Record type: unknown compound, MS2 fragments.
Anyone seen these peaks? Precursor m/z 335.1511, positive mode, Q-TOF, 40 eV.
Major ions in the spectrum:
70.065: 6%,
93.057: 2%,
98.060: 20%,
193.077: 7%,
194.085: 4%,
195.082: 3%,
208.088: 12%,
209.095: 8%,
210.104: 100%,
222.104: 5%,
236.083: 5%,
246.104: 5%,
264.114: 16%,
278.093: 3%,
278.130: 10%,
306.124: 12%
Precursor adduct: [M+H]+. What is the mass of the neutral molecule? 334.1430. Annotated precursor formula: C19H19N4O2+. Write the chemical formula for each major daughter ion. 306.124 C18H16N3O2+; 278.130 C17H16N3O+; 264.114 C16H14N3O+; 210.104 C13H12N3+; 208.088 C13H10N3+; 193.077 C13H9N2+; 98.060 C5H8NO+; 70.065 C4H8N+. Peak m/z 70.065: C4H8N+. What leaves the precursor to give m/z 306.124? CH3N. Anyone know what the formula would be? C19H18N4O2. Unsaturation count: 13. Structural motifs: amide, lactam, benzene ring, pyrazole. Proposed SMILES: O=C1CCC(C(=O)Nc2ccc(-n3ncc4ccccc43)cc2)CN1.
